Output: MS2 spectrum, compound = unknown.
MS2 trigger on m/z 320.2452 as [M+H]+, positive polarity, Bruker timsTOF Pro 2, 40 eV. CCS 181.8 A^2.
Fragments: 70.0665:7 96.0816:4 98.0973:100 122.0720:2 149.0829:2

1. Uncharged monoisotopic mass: 319.2372
2. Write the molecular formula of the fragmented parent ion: C17H30N5O+
3. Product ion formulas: 98.0973 C6H12N+; 96.0816 C6H10N+; 70.0665 C4H8N+
4. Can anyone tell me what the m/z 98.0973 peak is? C6H12N+
5. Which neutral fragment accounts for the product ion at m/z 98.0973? C11H18N4O
6. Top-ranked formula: C17H29N5O
7. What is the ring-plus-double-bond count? 6
8. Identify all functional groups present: amide, tertiary amine, piperidine, pyrimidine
9. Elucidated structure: CNc1nc(C)cc(C(=O)N(CC(C)C)C2CCN(C)CC2)n1
